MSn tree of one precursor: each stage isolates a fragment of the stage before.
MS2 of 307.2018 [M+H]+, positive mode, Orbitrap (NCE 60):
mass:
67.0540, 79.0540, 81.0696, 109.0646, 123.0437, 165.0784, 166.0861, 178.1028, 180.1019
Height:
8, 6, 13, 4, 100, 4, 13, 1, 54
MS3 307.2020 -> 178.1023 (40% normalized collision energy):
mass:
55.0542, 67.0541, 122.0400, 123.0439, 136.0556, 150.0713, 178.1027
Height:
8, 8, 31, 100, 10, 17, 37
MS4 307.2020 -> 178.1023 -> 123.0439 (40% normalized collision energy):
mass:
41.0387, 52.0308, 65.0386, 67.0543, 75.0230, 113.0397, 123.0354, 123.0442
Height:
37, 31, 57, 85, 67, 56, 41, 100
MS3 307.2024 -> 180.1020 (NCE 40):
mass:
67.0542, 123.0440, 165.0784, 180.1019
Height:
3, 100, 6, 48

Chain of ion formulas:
C17H27N2O3+ -(C7H13NO)-> C10H14NO2+
Based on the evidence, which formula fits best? C17H26N2O3. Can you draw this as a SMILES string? CCc1ccc(C(=O)N2CCN(C)C3(CCOCC3)CC2)o1.
